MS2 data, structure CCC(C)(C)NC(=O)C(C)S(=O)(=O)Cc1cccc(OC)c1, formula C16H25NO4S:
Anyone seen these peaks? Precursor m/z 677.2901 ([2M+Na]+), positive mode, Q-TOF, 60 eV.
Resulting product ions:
Small peaks (up to 5%) | 108.079 [C5H11NNa+]
Mid-size peaks (5 to 30%) | 95.034 121.065 [C8H9O+] 137.081 150.090 [C7H13NNaO+] 164.105 [C8H15NNaO+]
Big peaks (over 30%) | 165.113 350.140 [C16H25NNaO4S+]
